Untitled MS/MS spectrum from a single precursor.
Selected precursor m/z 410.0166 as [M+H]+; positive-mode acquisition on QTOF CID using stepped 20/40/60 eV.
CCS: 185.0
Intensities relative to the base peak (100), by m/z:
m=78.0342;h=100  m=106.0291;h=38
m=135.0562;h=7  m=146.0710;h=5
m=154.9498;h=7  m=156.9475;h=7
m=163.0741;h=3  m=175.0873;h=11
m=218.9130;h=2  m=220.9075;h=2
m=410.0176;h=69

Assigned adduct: [M+H]+. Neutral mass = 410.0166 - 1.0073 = 409.0093 Da.
The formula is C16H16BrN3O3S (-0.6 ppm, RDBE 10).
Working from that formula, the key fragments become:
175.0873 C10H11N2O+, loss of C6H6BrNO2S
154.9498 C6H4Br+, loss of C10H13N3O3S
146.0710 C8H8N3+, loss of C8H9BrO3S
135.0562 C7H7N2O+, loss of C9H10BrNO2S
106.0291 C6H4NO+, loss of C10H13BrN2O2S
78.0342 C5H4N+, loss of C11H13BrN2O3S
Pretty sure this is O=C(c1ccccn1)N1CCC(NS(=O)(=O)c2ccc(Br)cc2)C1 - formula checks out as C16H16BrN3O3S.
